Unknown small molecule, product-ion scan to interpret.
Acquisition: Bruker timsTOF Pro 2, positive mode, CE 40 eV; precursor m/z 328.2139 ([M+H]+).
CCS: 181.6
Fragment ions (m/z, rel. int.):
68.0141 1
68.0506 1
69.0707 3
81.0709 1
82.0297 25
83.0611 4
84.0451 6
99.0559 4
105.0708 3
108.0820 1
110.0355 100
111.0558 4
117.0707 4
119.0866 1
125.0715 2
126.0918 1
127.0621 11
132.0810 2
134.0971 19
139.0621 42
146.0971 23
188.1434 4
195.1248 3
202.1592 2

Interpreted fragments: 146.0971 C10H12N+; 139.0621 C5H7N4O+; 110.0355 C4H4N3O+. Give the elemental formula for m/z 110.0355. C4H4N3O+. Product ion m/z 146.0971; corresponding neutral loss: C8H14N4O. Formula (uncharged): C18H25N5O. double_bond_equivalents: 9. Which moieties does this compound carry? amide, tertiary amine, benzene ring. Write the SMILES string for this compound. CC(C)C(CNC(=O)c1cn(C)nn1)N1CCc2ccccc2C1. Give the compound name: 1-methyl-N-[3-methyl-2-(1,2,3,4-tetrahydroisoquinolin-2-yl)butyl]-1H-1,2,3-triazole-4-carboxamide.
